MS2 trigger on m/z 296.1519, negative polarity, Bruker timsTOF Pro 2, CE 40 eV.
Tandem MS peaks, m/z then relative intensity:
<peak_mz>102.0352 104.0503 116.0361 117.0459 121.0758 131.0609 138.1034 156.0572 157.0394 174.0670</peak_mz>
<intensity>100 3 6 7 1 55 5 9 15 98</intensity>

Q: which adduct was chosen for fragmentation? [M-H]-. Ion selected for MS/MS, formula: C16H18N5O-. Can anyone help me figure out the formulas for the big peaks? 174.0670 C9H8N3O-; 131.0609 C8H7N2-; 102.0352 C7H4N-. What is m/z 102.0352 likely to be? C7H4N-. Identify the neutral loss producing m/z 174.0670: C7H10N2. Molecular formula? C16H19N5O. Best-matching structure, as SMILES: CC(C)C(NC(=O)CNc1ccc(C#N)cc1)c1ncc[nH]1.
